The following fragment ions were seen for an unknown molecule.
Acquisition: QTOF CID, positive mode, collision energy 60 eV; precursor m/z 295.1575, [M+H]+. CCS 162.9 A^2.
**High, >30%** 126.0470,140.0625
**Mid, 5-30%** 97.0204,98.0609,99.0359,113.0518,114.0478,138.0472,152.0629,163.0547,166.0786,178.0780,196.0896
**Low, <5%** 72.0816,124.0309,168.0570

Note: [M+H]+ assumed; M = 295.1575 - 1.0073 = 294.1502 Da.
Within 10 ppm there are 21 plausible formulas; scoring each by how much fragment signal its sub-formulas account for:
C15H23N2O2P +1.7 ppm, 96%
C14H19FN4O2 +3.5 ppm, 96%
C17H18N4O +7.4 ppm, 85%
C9H22N6O3S +9.6 ppm, 86%
C12H27N2O2PS -9.7 ppm, 78%
C14H19FN4O2 or C15H23N2O2P? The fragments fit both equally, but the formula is C14H19FN4O2 (+3.5 ppm, RDBE 7).
Fragment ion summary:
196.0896 C9H11FN3O+, loss of C5H9NO
178.0780 C9H9FN3+, loss of C5H11NO2
166.0786 C8H9FN3+, loss of C6H11NO2
140.0625 C6H7FN3+, loss of C8H13NO2
138.0472 C6H5FN3+, loss of C8H15NO2
126.0470 C5H5FN3+, loss of C9H15NO2
114.0478 C4H5FN3+, loss of C10H15NO2
99.0359 C4H4FN2+, loss of C10H16N2O2
97.0204 C4H2FN2+, loss of C10H18N2O2
Product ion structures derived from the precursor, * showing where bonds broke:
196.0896 *C1(O)CCCN(c2ncc(F)cn2)C1
178.0780 *C1(*)CCCN(c2ncc(F)cn2)C1
166.0786 *CCCN(C*)c1ncc(F)cn1
114.0478 *N(*)c1ncc(F)cn1
The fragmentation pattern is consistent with O=C(N1CCCC1)C1(O)CCCN(c2ncc(F)cn2)C1, formula C14H19FN4O2.
